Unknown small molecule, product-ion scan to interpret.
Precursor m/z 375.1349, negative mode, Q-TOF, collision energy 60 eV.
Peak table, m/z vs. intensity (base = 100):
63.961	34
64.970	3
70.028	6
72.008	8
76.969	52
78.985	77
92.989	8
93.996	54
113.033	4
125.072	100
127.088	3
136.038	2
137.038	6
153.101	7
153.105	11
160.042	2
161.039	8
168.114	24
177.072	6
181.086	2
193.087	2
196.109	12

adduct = [M+HCOO]-
fragments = 196.109 C9H14N3O2-; 168.114 C8H14N3O-; 161.039 C5H9N2O2S-; 125.072 C6H9N2O-; 93.996 CH4NO2S-; 78.985 CH3O2S-; 76.969 CHO2S-; 63.961 O2S-
formula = C13H22N4O4S
rdbe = 5
groups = sulfonamide; urea; piperidine
name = 3-(3-ethyl-5-methyl-1,2-oxazol-4-yl)-1-(1-methanesulfonylpiperidin-3-yl)urea
smiles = C1CCC(NC(=O)Nc2c(CC)noc2C)CN1S(C)(=O)=O
